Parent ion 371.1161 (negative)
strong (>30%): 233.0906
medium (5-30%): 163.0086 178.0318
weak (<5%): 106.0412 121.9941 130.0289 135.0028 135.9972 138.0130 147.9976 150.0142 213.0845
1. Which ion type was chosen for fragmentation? [M-H]-
2. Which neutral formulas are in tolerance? C16H19F3N4OS (+0.6 ppm), C14H24F3N2O2PS (-3.9 ppm), C16H27Cl2FO4 (-9.9 ppm); 111 CHNOPSFCl formulas within 10 ppm
3. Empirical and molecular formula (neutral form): C16H19F3N4OS
4. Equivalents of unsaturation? 8
5. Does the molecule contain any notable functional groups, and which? amide, pyrazole, thiazole, trifluoromethyl
6. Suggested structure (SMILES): c1c(-c2csc(NC(=O)CC3CCC(C(F)(F)F)CC3)n2)cnn1C
7. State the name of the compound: N-[4-(1-methyl-1H-pyrazol-4-yl)-1,3-thiazol-2-yl]-2-[4-(trifluoromethyl)cyclohexyl]acetamide
8. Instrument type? Bruker timsTOF Pro 2
9. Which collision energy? 60 eV
10. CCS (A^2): 193.3
